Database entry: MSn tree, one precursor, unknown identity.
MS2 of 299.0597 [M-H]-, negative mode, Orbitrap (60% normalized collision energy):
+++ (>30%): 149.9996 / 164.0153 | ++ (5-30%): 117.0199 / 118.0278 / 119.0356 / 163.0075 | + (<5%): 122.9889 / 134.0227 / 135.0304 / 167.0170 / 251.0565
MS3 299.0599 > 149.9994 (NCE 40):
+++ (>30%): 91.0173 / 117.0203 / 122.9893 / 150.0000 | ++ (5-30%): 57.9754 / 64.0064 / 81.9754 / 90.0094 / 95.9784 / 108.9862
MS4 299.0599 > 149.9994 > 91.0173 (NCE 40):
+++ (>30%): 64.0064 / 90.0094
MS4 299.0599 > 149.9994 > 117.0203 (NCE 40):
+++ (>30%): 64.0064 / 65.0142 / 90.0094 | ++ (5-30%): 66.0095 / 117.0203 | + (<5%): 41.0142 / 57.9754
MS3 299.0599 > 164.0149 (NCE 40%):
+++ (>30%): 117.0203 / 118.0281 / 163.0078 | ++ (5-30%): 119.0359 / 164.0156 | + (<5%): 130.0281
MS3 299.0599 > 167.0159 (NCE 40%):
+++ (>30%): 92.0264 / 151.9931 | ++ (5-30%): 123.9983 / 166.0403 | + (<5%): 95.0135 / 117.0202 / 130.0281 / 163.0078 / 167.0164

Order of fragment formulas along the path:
C14H11N4O2S- -(C9H9O2)-> C5H2N4S- -(CHNS)-> C4HN3-
C14H11N4O2S- -(C9H9O2)-> C5H2N4S- -(HS)-> C5HN4-
- Give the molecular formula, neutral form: C14H12N4O2S
- Connectivity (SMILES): COc1ccc(C(=O)CSc2ncnc3nc[nH]c23)cc1
